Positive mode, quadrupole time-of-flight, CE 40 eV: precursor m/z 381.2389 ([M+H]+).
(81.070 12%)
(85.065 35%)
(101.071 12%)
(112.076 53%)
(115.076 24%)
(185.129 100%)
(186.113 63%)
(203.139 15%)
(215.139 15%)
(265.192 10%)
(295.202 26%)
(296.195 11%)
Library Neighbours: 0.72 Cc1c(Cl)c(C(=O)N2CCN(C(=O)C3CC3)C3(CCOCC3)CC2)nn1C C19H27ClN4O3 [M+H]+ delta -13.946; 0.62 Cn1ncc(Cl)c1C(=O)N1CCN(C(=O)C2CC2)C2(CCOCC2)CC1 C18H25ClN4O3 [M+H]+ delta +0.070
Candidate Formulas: C20H32N2O5 (+1.3 ppm), C18H31F3N2O3 (+7.7 ppm), C16H36N4O2S2 (+9.6 ppm); 40 CHNOPSFCl formulas within 10 ppm
Formula: C20H32N2O5
Smiles: O=C(COCC1CCCO1)N1CCN(C(=O)C2CC2)C2(CCOCC2)CC1
